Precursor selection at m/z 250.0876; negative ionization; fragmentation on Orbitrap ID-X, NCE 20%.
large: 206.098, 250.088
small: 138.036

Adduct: [M-H]-
Candidate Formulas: C8H15ClFN5O (-0.2 ppm), C11H16F3NS (-2.7 ppm), C13H14FNO3 (-3.6 ppm), C8H17N3O4S (+3.6 ppm); 11 CHNOPSFCl formulas within 5 ppm
Formula: C13H14FNO3
Precursor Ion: C13H13FNO3-
Smiles: O=C(O)C1CCCN(C(=O)c2ccc(F)cc2)C1
Name: 1-(4-fluorobenzoyl)piperidine-3-carboxylic Acid
